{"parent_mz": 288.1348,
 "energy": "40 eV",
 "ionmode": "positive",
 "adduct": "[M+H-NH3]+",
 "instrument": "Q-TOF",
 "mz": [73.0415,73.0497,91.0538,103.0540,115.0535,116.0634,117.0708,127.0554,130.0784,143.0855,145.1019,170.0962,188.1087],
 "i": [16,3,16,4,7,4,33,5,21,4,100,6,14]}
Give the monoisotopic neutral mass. 304.1535. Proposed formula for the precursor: C15H18N3O3+. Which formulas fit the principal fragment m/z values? 145.1019 C11H13+, 130.0784 C10H10+, 117.0708 C9H9+. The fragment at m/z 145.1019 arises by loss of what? C4H5N3O3. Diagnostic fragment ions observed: 91.0538 = benzyl/tropylium. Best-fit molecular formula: C15H20N4O3. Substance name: 2-({[(1,2,3,4-tetrahydronaphthalen-1-yl)methyl]carbamoyl}amino)propanediamide. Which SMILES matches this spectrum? NC(=O)C(NC(=O)NCC1CCCc2ccccc21)C(N)=O.
